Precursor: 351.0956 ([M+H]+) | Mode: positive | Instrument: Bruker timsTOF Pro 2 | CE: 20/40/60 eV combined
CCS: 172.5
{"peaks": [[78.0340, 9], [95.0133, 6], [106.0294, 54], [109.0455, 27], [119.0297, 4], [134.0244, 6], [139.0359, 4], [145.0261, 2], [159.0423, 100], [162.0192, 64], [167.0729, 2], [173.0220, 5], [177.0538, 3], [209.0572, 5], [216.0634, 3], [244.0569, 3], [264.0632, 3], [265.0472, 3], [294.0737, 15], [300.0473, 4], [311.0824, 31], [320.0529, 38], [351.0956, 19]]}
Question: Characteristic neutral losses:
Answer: CH5N (methylamine) to 320.0529
Question: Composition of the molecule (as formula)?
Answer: C17H13F3N2O3
Question: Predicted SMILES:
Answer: CN(Cc1cccc(C(F)(F)F)c1)C(=O)c1ncoc1-c1ccco1
